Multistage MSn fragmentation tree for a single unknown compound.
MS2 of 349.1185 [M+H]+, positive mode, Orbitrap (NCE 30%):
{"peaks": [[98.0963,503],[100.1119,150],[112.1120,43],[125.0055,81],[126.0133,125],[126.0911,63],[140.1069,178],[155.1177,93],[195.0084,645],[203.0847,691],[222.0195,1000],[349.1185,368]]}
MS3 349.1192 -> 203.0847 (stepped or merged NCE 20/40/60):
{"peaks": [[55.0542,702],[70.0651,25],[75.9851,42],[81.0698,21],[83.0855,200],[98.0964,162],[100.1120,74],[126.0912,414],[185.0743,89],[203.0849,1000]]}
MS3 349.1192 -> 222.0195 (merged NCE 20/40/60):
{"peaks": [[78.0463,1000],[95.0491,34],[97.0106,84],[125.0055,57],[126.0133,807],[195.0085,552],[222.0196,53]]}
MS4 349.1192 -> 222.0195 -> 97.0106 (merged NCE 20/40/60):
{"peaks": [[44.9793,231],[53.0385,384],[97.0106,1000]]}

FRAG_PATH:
C15H20F3N2O2S+ -(C7H5F3)-> C8H15N2O2S+
C15H20F3N2O2S+ -(C7H13NO)-> C8H7F3NOS+
Anyone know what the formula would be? C15H19F3N2O2S
Structure, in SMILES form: O=C(CN=S(=O)(c1ccccc1)C(F)(F)F)N1CCCCCC1
